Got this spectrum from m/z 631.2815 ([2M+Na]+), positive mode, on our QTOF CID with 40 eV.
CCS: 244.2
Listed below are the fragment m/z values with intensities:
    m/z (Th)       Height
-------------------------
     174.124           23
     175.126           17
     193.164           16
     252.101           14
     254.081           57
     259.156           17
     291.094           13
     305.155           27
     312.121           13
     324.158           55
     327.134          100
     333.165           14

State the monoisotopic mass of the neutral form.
304.1457
Top-ranked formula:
C13H24N2O4S
What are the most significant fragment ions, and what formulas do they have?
175.126 C8H19N2S+
Proposed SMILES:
CN(C)S(=O)(=O)NC(C(=O)O)C(C1CCC1)C1CCC1
